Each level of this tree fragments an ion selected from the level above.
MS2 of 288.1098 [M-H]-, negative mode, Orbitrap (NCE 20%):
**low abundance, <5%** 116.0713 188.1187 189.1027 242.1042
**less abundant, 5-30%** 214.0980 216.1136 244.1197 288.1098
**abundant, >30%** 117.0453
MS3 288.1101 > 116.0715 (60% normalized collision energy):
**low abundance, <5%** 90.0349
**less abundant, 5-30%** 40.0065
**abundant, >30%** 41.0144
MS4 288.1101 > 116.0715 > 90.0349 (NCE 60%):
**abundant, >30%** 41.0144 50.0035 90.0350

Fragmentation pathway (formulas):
C13H14N5O3- -(C8H4N4O)-> C5H10NO2-
What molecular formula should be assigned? C13H15N5O3. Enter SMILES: CCCN(CC(=O)O)C(=O)c1ccc(-n2cnnn2)cc1.
